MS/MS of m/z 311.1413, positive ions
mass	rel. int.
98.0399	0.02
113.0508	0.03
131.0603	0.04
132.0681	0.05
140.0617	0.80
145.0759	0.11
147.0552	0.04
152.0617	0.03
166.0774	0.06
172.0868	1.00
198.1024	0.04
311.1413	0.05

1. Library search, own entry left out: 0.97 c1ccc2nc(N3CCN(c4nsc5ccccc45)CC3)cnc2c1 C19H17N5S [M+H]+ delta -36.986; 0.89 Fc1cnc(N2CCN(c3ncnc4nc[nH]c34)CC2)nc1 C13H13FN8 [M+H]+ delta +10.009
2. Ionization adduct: [M+H]+
3. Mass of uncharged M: 310.1342
4. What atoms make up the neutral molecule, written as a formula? C16H15FN6
5. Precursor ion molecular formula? C16H16FN6+
6. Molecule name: 2-[4-(5-Fluoropyrimidin-2-yl)piperazin-1-yl]quinoxaline
7. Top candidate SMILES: Fc1cnc(N2CCN(c3cnc4ccccc4n3)CC2)nc1
8. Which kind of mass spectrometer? Orbitrap ID-X
9. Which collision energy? 45% (normalized)
